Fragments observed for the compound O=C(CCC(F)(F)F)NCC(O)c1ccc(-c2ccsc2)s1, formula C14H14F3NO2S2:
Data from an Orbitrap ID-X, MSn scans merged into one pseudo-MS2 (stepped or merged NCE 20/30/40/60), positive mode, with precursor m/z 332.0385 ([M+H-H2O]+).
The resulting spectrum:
208.0250, 100 [C10H10NS2+]
190.9985, 92 [C10H7S2+]
189.9906, 42 [C10H6S2+]
174.0374, 31
147.0263, 27
175.0452, 25
332.0387, 16 [C14H13F3NOS2+]
181.0142, 15 [C9H9S2+]
